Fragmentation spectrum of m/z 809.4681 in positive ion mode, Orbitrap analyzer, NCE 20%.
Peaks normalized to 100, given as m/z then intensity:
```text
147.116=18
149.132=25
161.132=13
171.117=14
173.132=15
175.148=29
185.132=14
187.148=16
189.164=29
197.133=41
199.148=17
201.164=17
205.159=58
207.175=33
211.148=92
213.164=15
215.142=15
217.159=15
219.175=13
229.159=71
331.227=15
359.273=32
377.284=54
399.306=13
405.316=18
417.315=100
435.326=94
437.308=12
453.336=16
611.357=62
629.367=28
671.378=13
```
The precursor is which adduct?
[M+H]+
Give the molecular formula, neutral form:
C43H68O14
Assigned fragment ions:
611.357 C36H51O8+, 435.326 C30H43O2+, 229.159 C16H21O+, 211.148 C16H19+, 207.175 C14H23O+, 205.159 C14H21O+, 197.133 C15H17+, 175.148 C13H19+
Can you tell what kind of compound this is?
Prenol lipids / Terpene glycosides
Classification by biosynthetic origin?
Terpenoids; Triterpenoids
Structure, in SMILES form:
C(C)(CC)C(=O)OC1C(O)C2(COC(C)=O)C(O)CC3(C)C(=CCC4C5(C)CCC(OC6OC(C(=O)O)C(O)C(O)C6O)C(C)(CO)C5CCC43C)C2CC1(C)C
State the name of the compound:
Gymnemic acid II
Most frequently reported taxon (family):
Apocynaceae
